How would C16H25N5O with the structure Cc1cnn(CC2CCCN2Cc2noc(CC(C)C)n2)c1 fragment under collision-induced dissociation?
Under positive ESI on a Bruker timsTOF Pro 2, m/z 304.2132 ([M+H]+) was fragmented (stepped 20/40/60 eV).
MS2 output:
[81.0574,0.03] [84.0810,0.09] [94.0656,0.04] [96.0811,1.00] [138.1030,0.15] [178.1345,0.49] [222.1607,0.36] [304.2138,0.21]
CCS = 176.3
